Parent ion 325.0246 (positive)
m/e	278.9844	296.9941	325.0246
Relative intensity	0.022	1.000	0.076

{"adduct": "[M+H]+", "formula": "C13H10Cl2N4O2", "smiles": "CCOC(=O)c1nn(-c2ccc(Cl)cc2Cl)c(N)c1C#N", "name": "ethyl 5-amino-4-cyano-1-(2,4-dichlorophenyl)-1H-pyrazole-3-carboxylate", "instrument": "Orbitrap ID-X", "collision_energy": "20% (normalized)"}
